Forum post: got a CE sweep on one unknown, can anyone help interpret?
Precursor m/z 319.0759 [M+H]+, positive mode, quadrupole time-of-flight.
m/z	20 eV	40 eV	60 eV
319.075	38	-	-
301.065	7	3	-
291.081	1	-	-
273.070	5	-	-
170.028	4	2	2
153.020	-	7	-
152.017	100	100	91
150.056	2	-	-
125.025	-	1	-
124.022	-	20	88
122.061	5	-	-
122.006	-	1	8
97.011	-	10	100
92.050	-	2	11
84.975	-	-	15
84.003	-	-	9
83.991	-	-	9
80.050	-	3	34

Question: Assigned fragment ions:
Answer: 152.017 C7H6NOS+; 124.022 C6H6NS+; 92.050 C6H6N+; 80.050 C5H6N+
Question: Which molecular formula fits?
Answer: C15H14N2O4S
Question: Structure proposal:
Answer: O=C(O)COc1cccc(NC(=O)c2csc(C3CC3)n2)c1
